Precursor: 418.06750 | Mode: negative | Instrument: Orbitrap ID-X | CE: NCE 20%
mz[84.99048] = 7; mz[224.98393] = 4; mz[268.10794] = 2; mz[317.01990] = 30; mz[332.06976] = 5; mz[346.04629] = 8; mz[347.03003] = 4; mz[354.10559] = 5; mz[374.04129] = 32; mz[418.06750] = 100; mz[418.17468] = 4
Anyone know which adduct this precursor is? [M-H]-
Monoisotopic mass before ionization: 419.0763
Formulas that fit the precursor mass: C15H24Cl2FNO5S (+2.7 ppm), C10H14F5N9S2 (+3.3 ppm), C16H16F3N3O5S (-3.6 ppm), C18H14FN3O8 (-4.1 ppm), C17H20F2NO5PS (-4.8 ppm); 121 CHNOPSFCl formulas within 5 ppm
Top-ranked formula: C16H16F3N3O5S
Molecular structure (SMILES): CC(O)CNC(=O)c1ncc(S(=O)(=O)c2ccc(OC(F)(F)F)cc2)cc1N
